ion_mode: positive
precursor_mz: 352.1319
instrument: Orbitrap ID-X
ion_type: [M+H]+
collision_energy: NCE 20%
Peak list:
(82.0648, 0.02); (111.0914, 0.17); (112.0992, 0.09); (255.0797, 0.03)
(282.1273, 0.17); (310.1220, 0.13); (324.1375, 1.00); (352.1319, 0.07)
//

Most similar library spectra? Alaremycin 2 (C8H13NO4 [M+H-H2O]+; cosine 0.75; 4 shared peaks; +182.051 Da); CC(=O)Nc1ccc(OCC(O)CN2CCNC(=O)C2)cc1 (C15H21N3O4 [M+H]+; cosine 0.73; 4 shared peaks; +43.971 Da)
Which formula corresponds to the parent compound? C16H21N3O4S
Assign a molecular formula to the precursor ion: C16H22N3O4S+
What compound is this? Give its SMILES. N1(S(=O)(=O)c2ccc(C)c(NC(C)=O)c2)CCN(C2CC2)C(=O)C1
